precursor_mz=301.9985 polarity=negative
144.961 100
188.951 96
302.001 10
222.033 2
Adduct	[M-H]-
Candidate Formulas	C11H11ClNO5P (-1.8 ppm), C12H11Cl2NO4 (-2.4 ppm), C7H8ClF2N3O6 (-3.9 ppm), C8H4ClF2N7O2 (-8.3 ppm); 59 CHNOPSFCl formulas within 10 ppm
Formula	C12H11Cl2NO4
Precursor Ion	C12H10Cl2NO4-
Smiles	O=C(O)C1COCCN1C(=O)c1cc(Cl)ccc1Cl
Instrument	Bruker timsTOF Pro 2
Collision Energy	stepped 20/40/60 eV
Ccs	239.3
